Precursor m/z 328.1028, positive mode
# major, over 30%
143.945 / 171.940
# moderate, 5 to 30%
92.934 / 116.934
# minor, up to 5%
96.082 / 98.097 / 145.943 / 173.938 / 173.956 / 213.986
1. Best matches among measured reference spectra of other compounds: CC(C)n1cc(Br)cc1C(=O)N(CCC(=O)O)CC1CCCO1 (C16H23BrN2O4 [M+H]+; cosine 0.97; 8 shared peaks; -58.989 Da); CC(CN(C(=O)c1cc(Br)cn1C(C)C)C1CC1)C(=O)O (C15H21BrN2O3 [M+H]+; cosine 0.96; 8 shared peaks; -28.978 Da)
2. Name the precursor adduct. [M+H]+
3. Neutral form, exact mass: 327.0946
4. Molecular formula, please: C14H22BrN3O
5. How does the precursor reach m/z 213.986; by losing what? C6H14N2
6. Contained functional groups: amide, primary amine, piperidine, aryl bromide
7. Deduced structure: CC(C)n1cc(Br)cc1C(=O)N1CCCCC1CN
8. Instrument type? Bruker timsTOF Pro 2
9. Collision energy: 60 eV
10. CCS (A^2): 175.8
